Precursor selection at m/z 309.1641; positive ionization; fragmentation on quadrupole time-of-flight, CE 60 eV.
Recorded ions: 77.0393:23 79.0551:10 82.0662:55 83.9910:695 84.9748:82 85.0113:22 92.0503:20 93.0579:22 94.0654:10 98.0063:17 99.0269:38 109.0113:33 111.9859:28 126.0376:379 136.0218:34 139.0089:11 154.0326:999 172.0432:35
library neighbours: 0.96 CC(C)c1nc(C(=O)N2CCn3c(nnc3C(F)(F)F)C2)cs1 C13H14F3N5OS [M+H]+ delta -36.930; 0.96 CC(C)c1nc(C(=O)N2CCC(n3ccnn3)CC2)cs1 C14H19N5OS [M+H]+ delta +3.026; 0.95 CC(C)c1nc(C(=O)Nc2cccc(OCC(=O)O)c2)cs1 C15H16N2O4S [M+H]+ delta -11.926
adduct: [M+H]+
formula: C16H24N2O2S
precursor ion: C16H25N2O2S+
rdbe: 6
smiles: CC(C)c1nc(C(=O)N2CCC(C3CCCO3)CC2)cs1
